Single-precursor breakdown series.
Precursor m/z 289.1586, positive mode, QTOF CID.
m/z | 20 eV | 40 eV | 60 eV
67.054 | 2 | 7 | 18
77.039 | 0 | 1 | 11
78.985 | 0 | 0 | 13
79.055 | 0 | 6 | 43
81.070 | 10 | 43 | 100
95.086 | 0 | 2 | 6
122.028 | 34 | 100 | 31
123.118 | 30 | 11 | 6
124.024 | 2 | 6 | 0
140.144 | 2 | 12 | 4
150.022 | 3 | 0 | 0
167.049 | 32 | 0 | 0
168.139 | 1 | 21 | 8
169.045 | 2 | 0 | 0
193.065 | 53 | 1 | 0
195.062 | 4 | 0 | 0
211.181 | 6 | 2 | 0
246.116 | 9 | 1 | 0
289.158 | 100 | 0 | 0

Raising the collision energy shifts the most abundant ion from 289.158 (C13H25N2O3S+) to 81.070 (C6H9+).
Give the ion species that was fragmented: [M+H]+
Which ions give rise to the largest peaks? 193.065 C6H13N2O3S+, 168.139 C10H18NO+, 140.144 C9H18N+, 123.118 C9H15+, 122.028 C3H8NO2S+, 81.070 C6H9+, 79.055 C6H7+, 78.985 CH3O2S+
Molecular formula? C13H24N2O3S
Top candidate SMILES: C(=O)(CN(C)S(C)(=O)=O)N1C(C)CC2CCCCC21
Can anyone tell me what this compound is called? N-methyl-N-[2-(2-methyl-octahydro-1H-indol-1-yl)-2-oxoethyl]methanesulfonamide
